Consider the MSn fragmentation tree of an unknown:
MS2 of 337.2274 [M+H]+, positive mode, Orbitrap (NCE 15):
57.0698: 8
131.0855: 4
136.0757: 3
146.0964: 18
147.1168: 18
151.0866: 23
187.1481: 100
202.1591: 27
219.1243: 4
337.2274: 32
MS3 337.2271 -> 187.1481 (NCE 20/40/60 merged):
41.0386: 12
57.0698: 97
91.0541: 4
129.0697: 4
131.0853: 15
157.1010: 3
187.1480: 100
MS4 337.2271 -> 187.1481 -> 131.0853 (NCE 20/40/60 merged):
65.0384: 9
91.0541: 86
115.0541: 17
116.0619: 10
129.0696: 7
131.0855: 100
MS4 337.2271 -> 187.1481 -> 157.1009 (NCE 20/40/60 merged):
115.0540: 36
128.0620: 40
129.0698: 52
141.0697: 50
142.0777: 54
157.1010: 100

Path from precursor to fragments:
C22H29N2O+ -(C8H10N2O)-> C14H19+ -(C4H8)-> C10H11+
C22H29N2O+ -(C8H10N2O)-> C14H19+ -(C2H6)-> C12H13+
Which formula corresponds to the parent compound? C22H28N2O. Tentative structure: c1ccc(CC(=O)NN=CC(C)Cc2ccc(C(C)(C)C)cc2)cc1.
